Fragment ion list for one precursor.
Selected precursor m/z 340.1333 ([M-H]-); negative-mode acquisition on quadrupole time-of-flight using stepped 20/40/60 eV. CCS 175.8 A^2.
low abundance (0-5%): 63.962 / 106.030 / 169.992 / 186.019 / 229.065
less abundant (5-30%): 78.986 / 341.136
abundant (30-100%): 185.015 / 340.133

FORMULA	C15H23N3O4S
SMILES	CS(=O)(=O)Nc1ccc(OCCNC(=O)NC2CCCC2)cc1
NAME	3-cyclopentyl-1-[2-(4-methanesulfonamidophenoxy)ethyl]urea
